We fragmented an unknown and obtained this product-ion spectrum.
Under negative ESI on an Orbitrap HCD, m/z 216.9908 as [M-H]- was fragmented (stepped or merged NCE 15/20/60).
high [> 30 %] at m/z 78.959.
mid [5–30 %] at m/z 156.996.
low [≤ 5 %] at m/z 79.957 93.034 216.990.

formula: C7H7O6P
smiles: O=C(O)c1ccccc1OP(=O)(O)O
name: fosfosal
